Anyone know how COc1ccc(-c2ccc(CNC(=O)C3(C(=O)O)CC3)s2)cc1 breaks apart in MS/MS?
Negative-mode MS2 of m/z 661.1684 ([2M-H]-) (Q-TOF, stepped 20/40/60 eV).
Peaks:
330.0809 100
286.0909 46
189.0376 23
